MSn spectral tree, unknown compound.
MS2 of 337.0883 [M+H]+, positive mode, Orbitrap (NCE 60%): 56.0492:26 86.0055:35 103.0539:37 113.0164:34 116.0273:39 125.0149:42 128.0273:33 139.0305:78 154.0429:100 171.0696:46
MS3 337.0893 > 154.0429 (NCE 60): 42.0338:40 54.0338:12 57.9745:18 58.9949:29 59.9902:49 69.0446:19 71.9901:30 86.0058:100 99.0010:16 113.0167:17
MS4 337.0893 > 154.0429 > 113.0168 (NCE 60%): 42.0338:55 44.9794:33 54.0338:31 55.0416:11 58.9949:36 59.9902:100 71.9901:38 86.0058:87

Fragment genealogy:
C15H18ClN4OS+ -(C9H10ClNO)-> C6H8N3S+ -(C2H3N)-> C4H5N2S+
Question: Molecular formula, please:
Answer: C15H17ClN4OS
Question: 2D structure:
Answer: c1(C)nnc(N2CC(NC(=O)CCc3cccc(Cl)c3)C2)s1
